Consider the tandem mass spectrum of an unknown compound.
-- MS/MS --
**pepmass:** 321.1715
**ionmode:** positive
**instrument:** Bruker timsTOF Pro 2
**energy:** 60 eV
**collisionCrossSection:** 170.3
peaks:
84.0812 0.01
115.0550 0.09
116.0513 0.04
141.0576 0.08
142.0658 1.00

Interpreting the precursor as [M+H]+ gives M = 321.1715 - 1.0073, i.e. 320.1642 Da.
Accurate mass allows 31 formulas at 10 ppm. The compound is C19H20N4O (+1.6 ppm, 12 rings plus double bonds).
Working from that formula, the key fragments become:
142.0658 C10H8N+, loss of C9H13N3O
141.0576 C10H7N+, loss of C9H14N3O
116.0513 C8H6N+, loss of C11H15N3O
Pieces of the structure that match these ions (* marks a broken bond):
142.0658 *Cc1cccc2cccnc12
141.0576 *Cc1cccc2cccnc12
Solution: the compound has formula C19H20N4O and SMILES O=C(Cc1cccc2cccnc12)N1CCCC(n2cccn2)C1.
